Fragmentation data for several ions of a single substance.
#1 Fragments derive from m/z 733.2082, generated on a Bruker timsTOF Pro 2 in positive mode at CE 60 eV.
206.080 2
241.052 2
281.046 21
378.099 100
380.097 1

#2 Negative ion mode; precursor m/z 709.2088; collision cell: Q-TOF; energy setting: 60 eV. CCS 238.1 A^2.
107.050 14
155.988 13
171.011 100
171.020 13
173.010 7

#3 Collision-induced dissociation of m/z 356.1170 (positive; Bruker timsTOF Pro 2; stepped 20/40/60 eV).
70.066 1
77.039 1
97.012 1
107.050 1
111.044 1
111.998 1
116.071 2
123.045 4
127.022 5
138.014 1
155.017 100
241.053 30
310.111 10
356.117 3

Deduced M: 355.1095 from 733.2082 as [2M+Na]+; 355.1080 from 709.2088 as [2M-H]-; 355.1097 from 356.1170 as [M+H]+.
Which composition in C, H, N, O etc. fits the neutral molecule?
C16H21NO6S
Assign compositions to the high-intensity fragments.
from the [2M+Na]+ precursor, 378.099 C16H21NNaO6S+
What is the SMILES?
O=S(=O)(CC(C)C(=O)N1CCCC1C(=O)O)c1ccc(OC)cc1
